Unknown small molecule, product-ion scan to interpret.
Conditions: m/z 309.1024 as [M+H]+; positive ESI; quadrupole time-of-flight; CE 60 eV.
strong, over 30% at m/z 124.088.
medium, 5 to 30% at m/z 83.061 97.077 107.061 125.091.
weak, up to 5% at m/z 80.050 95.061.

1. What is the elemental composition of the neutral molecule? C13H16N4O3S
2. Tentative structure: Cc1nn(C)c(NS(=O)(=O)c2ccc(C(N)=O)cc2)c1C
